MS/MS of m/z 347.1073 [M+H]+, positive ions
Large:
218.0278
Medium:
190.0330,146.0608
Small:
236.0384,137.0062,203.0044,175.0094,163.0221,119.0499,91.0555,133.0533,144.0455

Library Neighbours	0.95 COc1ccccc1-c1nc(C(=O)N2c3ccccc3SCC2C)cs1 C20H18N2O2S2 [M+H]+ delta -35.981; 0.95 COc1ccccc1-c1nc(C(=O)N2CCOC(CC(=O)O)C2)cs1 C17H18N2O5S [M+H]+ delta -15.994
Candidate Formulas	C17H18N2O4S (+3.7 ppm), C10H13ClF2N10 (+5.5 ppm), C12H16F2N6O2S (-6.7 ppm), C11H21Cl2FN4O3 (+7.4 ppm), C11H23O10P (-8.3 ppm); 91 CHNOPSFCl formulas within 10 ppm
Formula	C17H18N2O4S
Fragments	218.0278 C11H8NO2S+, 203.0044 C10H5NO2S+, 190.0330 C10H8NOS+, 175.0094 C9H5NOS+
Smiles	COc1ccccc1-c1nc(C(=O)N2CCC(C)(C(=O)O)C2)cs1
Name	1-[2-(2-methoxyphenyl)-1,3-thiazole-4-carbonyl]-3-methylpyrrolidine-3-carboxylic acid
Instrument	Bruker timsTOF Pro 2
Collision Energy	40 eV
Ccs	180.1
